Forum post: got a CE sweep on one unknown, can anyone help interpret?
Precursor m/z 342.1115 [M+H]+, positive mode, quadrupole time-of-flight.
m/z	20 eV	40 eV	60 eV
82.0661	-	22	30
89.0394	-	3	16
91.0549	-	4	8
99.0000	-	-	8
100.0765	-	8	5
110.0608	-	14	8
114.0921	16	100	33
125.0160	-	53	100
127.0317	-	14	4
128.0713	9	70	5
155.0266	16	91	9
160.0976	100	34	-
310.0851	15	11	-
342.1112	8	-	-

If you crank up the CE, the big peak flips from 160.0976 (C7H14NO3+) to 125.0160 (C7H6Cl+).
Formula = C16H20ClNO5
Smiles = COCC1(C(=O)O)CCCN1C(=O)Cc1c(Cl)cccc1OC
